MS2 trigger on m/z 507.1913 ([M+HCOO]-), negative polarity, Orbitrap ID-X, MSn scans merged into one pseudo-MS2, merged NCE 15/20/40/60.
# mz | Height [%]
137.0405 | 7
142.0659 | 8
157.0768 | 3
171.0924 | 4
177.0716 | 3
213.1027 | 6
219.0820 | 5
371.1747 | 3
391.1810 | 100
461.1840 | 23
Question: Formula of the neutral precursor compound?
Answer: C25H26F4N2O2
Question: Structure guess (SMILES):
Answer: Cc1ccc2c(NCC(O)(CC(C)(C)c3cc(F)cc4c3OCC4)C(F)(F)F)cccc2n1
Question: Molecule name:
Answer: Mapracorat
